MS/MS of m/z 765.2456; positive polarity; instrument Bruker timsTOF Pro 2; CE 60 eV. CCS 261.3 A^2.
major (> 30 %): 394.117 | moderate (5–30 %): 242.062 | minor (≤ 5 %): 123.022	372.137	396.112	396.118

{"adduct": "[2M+Na]+", "formula": "C19H18FN3O4", "fragments": "394.117 C19H18FN3NaO4+", "smiles": "c1ccc(C(=O)N2CCOC(C(N)=O)C2)cc1NC(=O)c1ccc(F)cc1", "name": "4-[3-(4-fluorobenzamido)benzoyl]morpholine-2-carboxamide"}
